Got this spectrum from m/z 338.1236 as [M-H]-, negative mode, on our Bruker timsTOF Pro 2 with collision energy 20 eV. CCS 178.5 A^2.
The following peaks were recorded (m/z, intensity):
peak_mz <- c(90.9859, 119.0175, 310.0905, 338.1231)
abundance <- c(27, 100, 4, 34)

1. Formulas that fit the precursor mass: C17H22FNO3S (+1.3 ppm), C15H24F3NS2 (+1.9 ppm), C13H24ClFN3O2P (+8.9 ppm); 50 CHNOPSFCl formulas within 10 ppm
2. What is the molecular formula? C17H22FNO3S
3. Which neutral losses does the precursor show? C2H4 (ethylene) to 310.0905
4. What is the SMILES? O=C(NCC1(c2ccc(F)cc2)CCCC1)C1CCCS1(=O)=O
